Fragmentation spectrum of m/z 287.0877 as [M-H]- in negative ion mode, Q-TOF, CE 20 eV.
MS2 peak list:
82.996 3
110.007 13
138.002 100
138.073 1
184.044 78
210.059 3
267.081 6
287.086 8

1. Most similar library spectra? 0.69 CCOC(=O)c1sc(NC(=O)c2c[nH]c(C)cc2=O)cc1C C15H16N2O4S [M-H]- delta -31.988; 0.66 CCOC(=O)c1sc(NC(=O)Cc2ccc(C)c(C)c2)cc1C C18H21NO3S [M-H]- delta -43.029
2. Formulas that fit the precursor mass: C12H15ClF2N4 (-1.2 ppm), C12H17FN2O3S (+2.0 ppm), C13H10F2N6 (+5.1 ppm), C9H21FN2O3S2 (-9.7 ppm); 44 CHNOPSFCl formulas within 10 ppm
3. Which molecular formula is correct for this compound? C12H17FN2O3S
4. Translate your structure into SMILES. CCOC(=O)c1sc(NC(=O)NCCCF)cc1C
